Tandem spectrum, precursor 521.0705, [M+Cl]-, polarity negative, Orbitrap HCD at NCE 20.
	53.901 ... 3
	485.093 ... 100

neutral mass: 486.1007
formula: C20H21F3N4O3S2
precursor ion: C20H21ClF3N4O3S2-
smiles: COc1cccc(N2CCN(S(=O)(=O)c3cc(-c4cc(C(F)(F)F)[nH]n4)sc3C)CC2)c1
name: 1-(3-METHOXYPHENYL)-4-({2-METHYL-5-[5-(TRIFLUOROMETHYL)-1H-PYRAZOL-3-YL]THIOPHEN-3-YL}SULFONYL)PIPERAZINE
